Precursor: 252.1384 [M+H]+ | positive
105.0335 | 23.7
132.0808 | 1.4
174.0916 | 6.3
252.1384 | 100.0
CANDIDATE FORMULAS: C17H17NO (+0.4 ppm), C7H15F2N7O (+2.0 ppm), C9H21N3O3S (+3.0 ppm), C14H18FNO2 (-4.1 ppm); 5 CHNOPSFCl formulas within 5 ppm
FORMULA: C17H17NO
GROUPS: ketone; aniline nitrogen; benzene ring
SMILES: Cc1ccc(C)c(NC=CC(=O)c2ccccc2)c1
INSTRUMENT: Orbitrap ID-X
COLLISION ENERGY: NCE 20
